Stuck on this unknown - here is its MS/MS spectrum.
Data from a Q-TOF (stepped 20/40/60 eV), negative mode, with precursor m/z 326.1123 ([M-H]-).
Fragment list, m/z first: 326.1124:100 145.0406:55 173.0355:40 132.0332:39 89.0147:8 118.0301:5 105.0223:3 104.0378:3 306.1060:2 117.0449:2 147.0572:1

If [M-H]- is correct, the neutral compound is 326.1123 + 1.0073 = 327.1196 Da.
Of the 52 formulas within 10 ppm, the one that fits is C15H16F3N3O2 (+0.4 ppm, RDBE 8).
Which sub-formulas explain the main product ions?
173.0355 C9H5N2O2-, loss of C6H10F3N
145.0406 C8H5N2O-, loss of C7H10F3NO
132.0332 C7H4N2O-, loss of C8H11F3NO
118.0301 C7H4NO-, loss of C8H11F3N2O
89.0147 C5HN2-, loss of C10H14F3NO2
Product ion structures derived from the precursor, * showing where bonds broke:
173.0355 *C(=O)Cn1ccc(C)c(C#N)c1=O
145.0406 *Cn1ccc(C)c(C#N)c1=O
132.0332 *n1ccc(C)c(C#N)c1=O
118.0301 *Cn1ccc(C)c(*)c1=O
This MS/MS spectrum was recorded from Cc1ccn(CC(=O)N2CCCC(C(F)(F)F)C2)c(=O)c1C#N, which has the formula C15H16F3N3O2.
Stereochemistry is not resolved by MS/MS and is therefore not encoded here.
